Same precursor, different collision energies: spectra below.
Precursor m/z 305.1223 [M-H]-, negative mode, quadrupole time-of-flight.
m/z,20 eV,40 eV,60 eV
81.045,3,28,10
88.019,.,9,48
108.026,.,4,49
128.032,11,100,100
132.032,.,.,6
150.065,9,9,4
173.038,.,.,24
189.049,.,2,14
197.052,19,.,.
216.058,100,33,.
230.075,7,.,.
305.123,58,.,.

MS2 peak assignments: 128.032 C6H4F2N-; 88.019 C6H2N-; 81.045 C4H5N2-
MolecularFormula: C15H16F2N4O
Deduced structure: Cc1cc(C(=O)N2CCN(c3cc(F)ccc3F)CC2)[nH]n1
